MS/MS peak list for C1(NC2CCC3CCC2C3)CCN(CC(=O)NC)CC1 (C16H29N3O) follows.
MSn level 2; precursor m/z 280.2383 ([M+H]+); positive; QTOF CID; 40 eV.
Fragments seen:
96.081 / 999
101.071 / 303
155.118 / 283
84.081 / 211
124.076 / 121
109.101 / 112
67.054 / 73
280.240 / 22
172.145 / 22
Ion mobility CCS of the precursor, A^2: 168.7
